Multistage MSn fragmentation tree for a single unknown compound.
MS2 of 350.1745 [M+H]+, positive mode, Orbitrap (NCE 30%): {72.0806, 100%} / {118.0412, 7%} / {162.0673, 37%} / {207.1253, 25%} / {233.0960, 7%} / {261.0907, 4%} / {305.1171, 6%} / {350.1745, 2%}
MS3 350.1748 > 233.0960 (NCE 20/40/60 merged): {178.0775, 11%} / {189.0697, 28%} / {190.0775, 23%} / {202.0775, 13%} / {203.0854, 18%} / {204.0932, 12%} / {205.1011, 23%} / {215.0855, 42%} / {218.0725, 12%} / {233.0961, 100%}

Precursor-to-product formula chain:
C22H24NO3+ -(C5H11NO2)-> C17H13O+
Formula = C22H23NO3
Name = 2-(dimethylamino)ethyl 4-[(1-naphthyloxy)methyl]benzoate
Smiles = CN(C)CCOC(=O)c1ccc(COc2cccc3ccccc23)cc1
